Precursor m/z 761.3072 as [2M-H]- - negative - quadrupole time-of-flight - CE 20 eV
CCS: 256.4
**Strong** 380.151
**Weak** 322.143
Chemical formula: C22H23NO5
Annotate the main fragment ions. 380.151 C22H22NO5-
SMILES: Cc1ccc(C)c2c(C)c(C(=O)NCCc3ccc(OCC(=O)O)cc3)oc12
